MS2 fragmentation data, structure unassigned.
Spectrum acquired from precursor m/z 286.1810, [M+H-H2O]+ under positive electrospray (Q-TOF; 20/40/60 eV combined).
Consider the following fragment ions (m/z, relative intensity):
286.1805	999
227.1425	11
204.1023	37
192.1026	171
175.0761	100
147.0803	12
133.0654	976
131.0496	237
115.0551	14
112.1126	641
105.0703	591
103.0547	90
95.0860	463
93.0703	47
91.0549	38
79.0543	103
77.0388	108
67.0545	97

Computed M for [M+H-H2O]+: 286.1810 + 17.0033 = 303.1843
Candidates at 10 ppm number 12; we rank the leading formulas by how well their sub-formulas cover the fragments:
C18H25NO3 +2.8 ppm, 99%
C12H26N5O2P +6.2 ppm, 86%
C11H22FN7O2 +7.9 ppm, 85%
C11H25N7OS +0.5 ppm, 58%
C13H23F2N5O -9.2 ppm, 58%
The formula C18H25NO3 best accounts for the observed fragments, at +2.8 ppm and RDBE 7.
How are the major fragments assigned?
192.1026 C11H14NO2+, loss of C7H10
133.0654 C9H9O+, loss of C9H15NO
131.0496 C9H7O+, loss of C9H17NO
112.1126 C7H14N+, loss of C11H10O2
105.0703 C8H9+, loss of C10H15NO2
95.0860 C7H11+, loss of C11H13NO2
77.0388 C6H5+, loss of C12H19NO2; phenyl
Which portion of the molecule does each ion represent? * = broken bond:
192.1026 *NC(=O)CC1CCOc2ccccc21
133.0654 *C1CCOc2ccccc21
131.0496 *C1CCOc2ccccc21
112.1126 *NCC1(*)CCCCC1
Compound: O=C(CC1CCOc2ccccc21)NCC1(O)CCCCC1; Formula: C18H25NO3
